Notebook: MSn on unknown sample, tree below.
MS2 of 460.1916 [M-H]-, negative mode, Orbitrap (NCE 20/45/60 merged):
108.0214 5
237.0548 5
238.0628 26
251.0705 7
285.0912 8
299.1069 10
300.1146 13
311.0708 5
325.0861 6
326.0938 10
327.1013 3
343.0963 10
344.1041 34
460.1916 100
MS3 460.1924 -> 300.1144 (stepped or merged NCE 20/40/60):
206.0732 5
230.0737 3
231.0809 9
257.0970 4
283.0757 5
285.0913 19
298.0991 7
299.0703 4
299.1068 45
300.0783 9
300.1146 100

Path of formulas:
C28H27FNO4- -(C7H11FNO2)-> C21H16O2-
- Molecular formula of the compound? C28H28FNO4
- What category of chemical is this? Hydroxyflavonoids
- Candidate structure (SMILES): CC1=C(c2cccc(O)c2)C(c2ccc(OCCN3CC(CF)C3)cc2)Oc2ccc(O)cc21
